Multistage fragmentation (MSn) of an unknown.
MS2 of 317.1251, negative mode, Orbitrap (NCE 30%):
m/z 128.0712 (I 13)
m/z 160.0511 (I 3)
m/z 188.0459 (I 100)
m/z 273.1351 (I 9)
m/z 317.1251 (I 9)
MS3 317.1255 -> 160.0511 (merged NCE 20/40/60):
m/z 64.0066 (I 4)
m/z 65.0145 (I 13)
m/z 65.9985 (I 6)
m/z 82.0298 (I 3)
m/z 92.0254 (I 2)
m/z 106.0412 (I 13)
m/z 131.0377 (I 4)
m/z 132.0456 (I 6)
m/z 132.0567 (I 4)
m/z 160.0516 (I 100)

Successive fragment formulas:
C15H17N4O4- -(C7H11NO3)-> C8H6N3O-
1. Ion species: [M-H]-
2. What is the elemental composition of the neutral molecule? C15H18N4O4
3. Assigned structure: Cc1nc2cc[nH]n2c(=O)c1CC(=O)N1CCCC(C(=O)O)C1
